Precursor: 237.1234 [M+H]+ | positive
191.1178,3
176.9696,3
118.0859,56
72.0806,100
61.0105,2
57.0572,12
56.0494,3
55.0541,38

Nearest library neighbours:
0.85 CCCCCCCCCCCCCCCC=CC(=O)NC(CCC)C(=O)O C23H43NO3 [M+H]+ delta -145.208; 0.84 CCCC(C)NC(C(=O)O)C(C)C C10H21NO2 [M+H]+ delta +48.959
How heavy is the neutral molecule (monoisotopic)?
236.1161
Formula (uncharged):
C12H16N2O3
Deduce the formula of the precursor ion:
C12H17N2O3+
Loss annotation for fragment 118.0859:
C7H5NO
What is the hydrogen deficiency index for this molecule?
6
Substance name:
2-[(anilinocarbonyl)amino]-3-methylbutanoic acid
Output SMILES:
O=C(O)C(NC(=O)Nc1ccccc1)C(C)C
Instrument:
Orbitrap ID-X, MSn scans merged into one pseudo-MS2
CE:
NCE 15/20/40/60 merged
